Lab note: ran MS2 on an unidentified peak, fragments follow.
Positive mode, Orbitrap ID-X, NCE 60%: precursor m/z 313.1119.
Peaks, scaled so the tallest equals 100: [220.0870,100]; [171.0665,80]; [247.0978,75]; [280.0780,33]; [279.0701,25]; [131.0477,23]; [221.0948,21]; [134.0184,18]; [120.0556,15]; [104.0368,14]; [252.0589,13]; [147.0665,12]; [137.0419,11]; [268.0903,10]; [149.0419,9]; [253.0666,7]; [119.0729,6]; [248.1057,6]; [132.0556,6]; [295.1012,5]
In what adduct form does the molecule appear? [M+H]+
Monoisotopic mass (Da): 312.1045
Report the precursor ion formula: C16H17N4OS+
Which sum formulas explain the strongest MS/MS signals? 280.0780 C15H12N4S+; 279.0701 C15H11N4S+; 247.0978 C15H11N4+; 171.0665 C9H7N4+; 131.0477 C7H5N3+
Which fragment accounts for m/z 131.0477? C7H5N3+
Name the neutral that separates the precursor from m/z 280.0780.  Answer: CH5O
What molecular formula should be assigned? C16H16N4OS
What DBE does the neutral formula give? 11
Detected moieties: alcohol; aniline nitrogen; thioether; benzene ring; pyridine; pyrimidine
Any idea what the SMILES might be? CSc1ccc(C(O)CNc2ncnc3ncccc23)cc1
